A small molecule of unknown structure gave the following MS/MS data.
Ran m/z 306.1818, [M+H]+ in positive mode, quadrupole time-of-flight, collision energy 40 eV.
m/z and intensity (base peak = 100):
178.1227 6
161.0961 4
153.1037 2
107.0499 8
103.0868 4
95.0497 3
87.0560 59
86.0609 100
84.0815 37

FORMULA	C16H23N3O3
SMILES	C1(Oc2ccccc2)CCCC1NC(=O)NCCNC(C)=O
